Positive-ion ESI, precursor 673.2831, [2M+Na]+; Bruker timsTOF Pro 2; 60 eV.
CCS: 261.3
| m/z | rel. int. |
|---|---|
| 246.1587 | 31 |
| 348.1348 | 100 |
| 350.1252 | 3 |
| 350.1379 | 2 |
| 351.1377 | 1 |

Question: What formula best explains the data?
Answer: C15H23N3O3S
Question: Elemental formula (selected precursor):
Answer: C30H46N6NaO6S2+
Question: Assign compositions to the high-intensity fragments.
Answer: 348.1348 C15H23N3NaO3S+
Question: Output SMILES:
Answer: CC1CCN(c2ccc(C(=O)NCCS(C)(=O)=O)cn2)CC1
